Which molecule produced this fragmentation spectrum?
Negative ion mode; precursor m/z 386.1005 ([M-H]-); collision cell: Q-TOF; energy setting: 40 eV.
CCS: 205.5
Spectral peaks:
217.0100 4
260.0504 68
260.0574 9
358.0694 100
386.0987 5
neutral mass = 387.1075
precursor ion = C19H20N3O2S2-
fragments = 358.0694 C17H16N3O2S2-, 260.0504 C12H10N3O2S-
neutral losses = C2H4 (ethylene) to 358.0694
formula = C19H21N3O2S2
rdbe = 11
groups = amide, lactam, tertiary amine, thioether, benzene ring, piperazine, thiophene
smiles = O=C1CCSc2ccc(C(=O)N3CCN(Cc4cccs4)CC3)cc2N1
